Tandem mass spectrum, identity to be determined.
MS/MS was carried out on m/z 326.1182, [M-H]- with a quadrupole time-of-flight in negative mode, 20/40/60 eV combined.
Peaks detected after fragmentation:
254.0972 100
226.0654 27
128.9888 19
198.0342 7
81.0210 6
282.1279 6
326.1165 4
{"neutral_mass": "327.1253", "precursor_ion": "C14H20N3O4S-", "fragments": "282.1279 C13H20N3O2S-, 254.0972 C11H16N3O2S-, 226.0654 C9H12N3O2S-, 128.9888 C4H3NO2S-", "neutral_losses": "CO2 (carbon dioxide) to 282.1279", "formula": "C14H21N3O4S", "rdbe": "6", "groups": "carboxylic acid, tertiary amine, sulfonamide, piperazine", "smiles": "CCn1cc(S(=O)(=O)N2CCN(C3CC3)CC2)cc1C(=O)O"}
